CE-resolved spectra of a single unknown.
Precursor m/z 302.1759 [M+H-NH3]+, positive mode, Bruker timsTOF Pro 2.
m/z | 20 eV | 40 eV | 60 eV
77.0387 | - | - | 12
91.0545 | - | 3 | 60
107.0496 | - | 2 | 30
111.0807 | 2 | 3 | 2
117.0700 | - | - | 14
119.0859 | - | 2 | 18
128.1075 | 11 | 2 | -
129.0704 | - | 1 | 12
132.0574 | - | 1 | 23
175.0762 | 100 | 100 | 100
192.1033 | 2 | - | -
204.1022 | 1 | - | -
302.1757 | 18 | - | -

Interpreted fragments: 132.0574 C9H8O+; 129.0704 C10H9+; 119.0859 C9H11+; 117.0700 C9H9+; 107.0496 C7H7O+; 91.0545 C7H7+; 77.0387 C6H5+
Formula: C18H26N2O3
Annotation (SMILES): COC(=O)N1CCC(NC(c2cccc(OC)c2)C2CC2)CC1
